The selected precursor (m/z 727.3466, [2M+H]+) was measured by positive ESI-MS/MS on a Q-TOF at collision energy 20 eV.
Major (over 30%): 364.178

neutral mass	363.1695
formula	C20H21N5O2
fragments	364.178 C20H22N5O2+
